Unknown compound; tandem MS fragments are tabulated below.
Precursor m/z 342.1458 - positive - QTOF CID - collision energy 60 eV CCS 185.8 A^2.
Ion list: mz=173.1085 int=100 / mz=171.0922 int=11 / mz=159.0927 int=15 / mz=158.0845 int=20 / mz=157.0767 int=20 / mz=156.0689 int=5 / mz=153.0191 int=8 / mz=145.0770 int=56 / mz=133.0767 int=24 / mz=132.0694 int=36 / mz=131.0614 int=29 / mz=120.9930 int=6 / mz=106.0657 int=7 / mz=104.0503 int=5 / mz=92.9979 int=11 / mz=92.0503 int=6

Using [M+H]+, the arithmetic 342.1458 - 1.0073 gives 341.1385 Da for M.
10 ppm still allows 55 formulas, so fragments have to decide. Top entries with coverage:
C15H20FN3O5 -0.5 ppm, 100%
C18H19N3O4 +2.8 ppm, 100%
C13H20ClN7O2 +5.3 ppm, 100%
Fragment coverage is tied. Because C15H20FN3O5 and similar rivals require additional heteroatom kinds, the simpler C18H19N3O4 is chosen (+2.8 ppm; RDBE 11).
Explaining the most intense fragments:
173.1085 C11H13N2+, loss of C7H7NO4
145.0770 C9H9N2+, loss of C9H11NO4
133.0767 C8H9N2+, loss of C10H11NO4
132.0694 C8H8N2+, loss of C10H12NO4
131.0614 C8H7N2+, loss of C10H13NO4
Taken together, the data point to methyl 5-{[3-(1-methyl-1H-1,3-benzodiazol-2-yl)propyl]carbamoyl}furan-3-carboxylate (C18H19N3O4; COC(=O)c1coc(C(=O)NCCCc2nc3ccccc3n2C)c1).
